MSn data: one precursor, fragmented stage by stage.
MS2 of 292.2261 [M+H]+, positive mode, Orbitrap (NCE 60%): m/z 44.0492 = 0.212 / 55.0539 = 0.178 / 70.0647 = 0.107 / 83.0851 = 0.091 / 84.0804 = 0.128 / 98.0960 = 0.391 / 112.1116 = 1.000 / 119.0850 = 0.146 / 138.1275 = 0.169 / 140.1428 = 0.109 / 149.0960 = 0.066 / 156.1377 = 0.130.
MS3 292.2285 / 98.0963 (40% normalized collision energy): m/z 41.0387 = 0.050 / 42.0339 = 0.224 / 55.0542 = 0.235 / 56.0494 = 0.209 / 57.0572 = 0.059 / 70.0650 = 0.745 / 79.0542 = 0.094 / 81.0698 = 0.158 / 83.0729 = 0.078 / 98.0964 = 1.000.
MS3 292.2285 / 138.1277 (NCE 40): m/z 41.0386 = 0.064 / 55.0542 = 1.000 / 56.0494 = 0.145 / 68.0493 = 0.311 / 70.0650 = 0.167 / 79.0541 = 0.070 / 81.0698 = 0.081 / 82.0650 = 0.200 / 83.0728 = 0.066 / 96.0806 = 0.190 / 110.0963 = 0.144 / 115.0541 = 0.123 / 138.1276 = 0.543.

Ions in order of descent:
C18H30NO2+, minus C12H18O2 gives C6H12N+
C18H30NO2+, minus C9H14O2 gives C9H16N+
Formula	C18H29NO2
Smiles	Cc1cc(C)c(C)c(OCC(O)CN2CCCCC2C)c1
